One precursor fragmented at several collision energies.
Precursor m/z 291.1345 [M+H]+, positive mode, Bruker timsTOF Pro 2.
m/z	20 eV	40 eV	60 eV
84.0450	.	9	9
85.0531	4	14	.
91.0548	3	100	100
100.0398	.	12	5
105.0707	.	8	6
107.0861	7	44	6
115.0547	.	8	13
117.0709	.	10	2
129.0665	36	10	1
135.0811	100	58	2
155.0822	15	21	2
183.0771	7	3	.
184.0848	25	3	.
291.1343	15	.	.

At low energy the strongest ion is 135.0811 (C9H11O+), but at high energy 91.0548 (C7H7+) outgrows it.
1. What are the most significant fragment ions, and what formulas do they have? 184.0848 C8H12N2O3+, 155.0822 C7H11N2O2+, 135.0811 C9H11O+, 129.0665 C5H9N2O2+, 115.0547 C9H7+, 107.0861 C8H11+, 100.0398 C4H6NO2+, 91.0548 C7H7+
2. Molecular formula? C15H18N2O4
3. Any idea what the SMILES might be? Cc1ccc(OC(C)C(=O)N2CC3(CNC(=O)O3)C2)cc1
